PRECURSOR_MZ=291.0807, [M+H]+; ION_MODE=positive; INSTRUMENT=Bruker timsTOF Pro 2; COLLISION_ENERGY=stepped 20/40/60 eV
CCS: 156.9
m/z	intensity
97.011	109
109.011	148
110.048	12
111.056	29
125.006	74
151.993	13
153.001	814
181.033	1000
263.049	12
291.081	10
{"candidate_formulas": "C14H14N2O3S (+3.1 ppm), C13H16ClFO4 (+4.5 ppm), C17H10F4 (+5.4 ppm), C10H20ClFO4S (-7.1 ppm); 54 CHNOPSFCl formulas within 10 ppm", "formula": "C14H14N2O3S", "fragments": "181.033 C9H9O2S+, 153.001 C7H5O2S+, 125.006 C6H5OS+, 109.011 C6H5S+, 97.011 C5H5S+", "groups": "amide, benzene ring, pyridine", "name": "2-(ethanesulfinyl)-N-(3-hydroxypyridin-2-yl)benzamide", "smiles": "CCS(=O)c1ccccc1C(=O)Nc1ncccc1O"}
